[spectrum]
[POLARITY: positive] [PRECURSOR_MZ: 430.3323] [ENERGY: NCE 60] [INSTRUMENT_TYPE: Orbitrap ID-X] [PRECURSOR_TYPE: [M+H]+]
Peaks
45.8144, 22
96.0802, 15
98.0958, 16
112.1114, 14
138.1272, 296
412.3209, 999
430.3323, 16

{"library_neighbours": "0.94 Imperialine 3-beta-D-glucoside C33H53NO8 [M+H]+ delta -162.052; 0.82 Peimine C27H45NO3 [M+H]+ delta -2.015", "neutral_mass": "429.3243", "candidate_formulas": "C20H43N7OS (+0.1 ppm), C24H44FNO4 (-1.0 ppm), C27H43NO3 (+1.7 ppm), C25H45F2NS (+2.2 ppm), C25H40FN5 (-4.1 ppm); 9 CHNOPSFCl formulas within 5 ppm", "formula": "C27H43NO3", "neutral_losses": "H2O (water) to 412.3209", "groups": "ketone; alcohol; tertiary amine; piperidine", "smiles": "CC1CCC2N(C1)CC1C3CC4C(CC(=O)C5CC(O)CCC54C)C3CCC1C2(C)O", "name": "Yubeinine"}
